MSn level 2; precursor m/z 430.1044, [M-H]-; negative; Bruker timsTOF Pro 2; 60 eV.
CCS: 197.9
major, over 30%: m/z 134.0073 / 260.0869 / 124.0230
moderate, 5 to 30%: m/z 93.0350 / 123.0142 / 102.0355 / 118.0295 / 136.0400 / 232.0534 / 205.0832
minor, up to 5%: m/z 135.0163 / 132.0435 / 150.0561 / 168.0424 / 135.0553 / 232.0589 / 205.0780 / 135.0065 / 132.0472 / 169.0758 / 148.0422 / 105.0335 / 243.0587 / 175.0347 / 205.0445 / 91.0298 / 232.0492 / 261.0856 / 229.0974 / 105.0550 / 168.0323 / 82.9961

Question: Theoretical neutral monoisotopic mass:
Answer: 431.1115
Question: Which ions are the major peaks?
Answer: 134.0073 C7H4NS-; 118.0295 C7H4NO-; 93.0350 C6H5O-
Question: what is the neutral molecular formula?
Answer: C21H19F2N3O3S
Question: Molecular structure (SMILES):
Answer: O=C(NCC(=O)N1CCCC1c1nc2ccccc2s1)c1ccccc1OC(F)F
